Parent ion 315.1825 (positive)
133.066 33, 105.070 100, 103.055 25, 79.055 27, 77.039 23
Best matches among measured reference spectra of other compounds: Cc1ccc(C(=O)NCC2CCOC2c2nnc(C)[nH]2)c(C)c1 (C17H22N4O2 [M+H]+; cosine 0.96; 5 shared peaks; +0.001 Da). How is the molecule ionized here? [M+H]+. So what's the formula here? C17H22N4O2. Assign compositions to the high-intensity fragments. 133.066 C9H9O+, 105.070 C8H9+, 103.055 C8H7+, 77.039 C6H5+. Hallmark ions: 77.039 = phenyl. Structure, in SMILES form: COC1CC(c2nncn2C)N(C(=O)c2ccc(C)cc2C)C1. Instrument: Bruker timsTOF Pro 2. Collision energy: 60 eV.
